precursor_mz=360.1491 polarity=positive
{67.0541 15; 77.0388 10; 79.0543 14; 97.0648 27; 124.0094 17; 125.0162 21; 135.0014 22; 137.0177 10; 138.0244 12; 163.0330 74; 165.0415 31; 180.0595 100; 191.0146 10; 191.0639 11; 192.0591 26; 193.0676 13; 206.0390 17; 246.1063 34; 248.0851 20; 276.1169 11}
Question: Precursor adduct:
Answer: [M+H]+
Question: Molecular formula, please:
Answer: C17H21N5O2S
Question: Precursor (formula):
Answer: C17H22N5O2S+
Question: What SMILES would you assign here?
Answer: CCc1nc(NC(c2nc(C)no2)C2CCOCC2)c2ccsc2n1
Question: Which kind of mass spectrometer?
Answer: Bruker timsTOF Pro 2
Question: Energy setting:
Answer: 60 eV
Question: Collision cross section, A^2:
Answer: 187.1
